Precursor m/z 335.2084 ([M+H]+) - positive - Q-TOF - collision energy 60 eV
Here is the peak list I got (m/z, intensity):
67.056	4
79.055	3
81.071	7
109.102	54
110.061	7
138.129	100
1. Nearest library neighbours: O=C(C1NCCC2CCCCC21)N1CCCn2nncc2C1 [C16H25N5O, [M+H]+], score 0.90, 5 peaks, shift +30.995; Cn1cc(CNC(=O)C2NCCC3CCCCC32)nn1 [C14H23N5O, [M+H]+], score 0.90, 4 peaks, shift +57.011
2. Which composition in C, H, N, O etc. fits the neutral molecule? C17H26N4O3
3. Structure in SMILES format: CCn1cc(CNC(=O)C2NCCC3CCCCC32)c(=O)[nH]c1=O
